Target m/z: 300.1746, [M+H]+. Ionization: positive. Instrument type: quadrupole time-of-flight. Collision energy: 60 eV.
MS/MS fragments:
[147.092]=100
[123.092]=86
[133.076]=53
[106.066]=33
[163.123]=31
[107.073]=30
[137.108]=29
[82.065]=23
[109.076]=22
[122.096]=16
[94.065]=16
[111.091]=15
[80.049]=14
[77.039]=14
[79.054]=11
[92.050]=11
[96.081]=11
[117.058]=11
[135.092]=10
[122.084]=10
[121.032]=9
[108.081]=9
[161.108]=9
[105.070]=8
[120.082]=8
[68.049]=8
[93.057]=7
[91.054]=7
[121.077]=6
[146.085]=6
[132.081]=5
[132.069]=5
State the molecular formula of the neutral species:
C14H25N3O2S
Connectivity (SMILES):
Cc1nn(C)c(C)c1C1CCCN1CCCS(C)(=O)=O
